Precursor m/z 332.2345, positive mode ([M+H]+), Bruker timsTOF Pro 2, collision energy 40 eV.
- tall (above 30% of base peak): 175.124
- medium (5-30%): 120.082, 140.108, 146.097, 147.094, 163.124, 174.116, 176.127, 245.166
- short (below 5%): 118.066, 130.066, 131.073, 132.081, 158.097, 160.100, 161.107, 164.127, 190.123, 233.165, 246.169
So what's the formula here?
C19H29N3O2
SMILES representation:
CCCC(=O)NCc1ccccc1N1CCN(C(=O)CCC)CC1
